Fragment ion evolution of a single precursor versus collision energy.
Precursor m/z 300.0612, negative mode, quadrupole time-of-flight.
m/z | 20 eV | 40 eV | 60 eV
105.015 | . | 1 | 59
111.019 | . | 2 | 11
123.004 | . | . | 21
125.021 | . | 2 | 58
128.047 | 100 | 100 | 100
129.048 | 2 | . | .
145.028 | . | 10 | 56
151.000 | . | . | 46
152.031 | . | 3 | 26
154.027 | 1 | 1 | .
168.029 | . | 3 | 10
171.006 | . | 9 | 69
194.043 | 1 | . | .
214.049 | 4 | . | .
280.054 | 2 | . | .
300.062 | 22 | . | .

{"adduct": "[M-H]-", "fragments": "171.006 C8H2F3O-; 152.031 C8H4F2N-; 151.000 C8HF2O-; 145.028 C7H4F3-; 128.047 C4H6N3O2-; 125.021 C7H3F2-; 123.004 C7HF2-; 111.019 C4H3N2O2-", "formula": "C12H10F3N3O3", "smiles": "CC(NC(=O)Cc1cc(F)c(F)cc1F)c1noc(O)n1"}
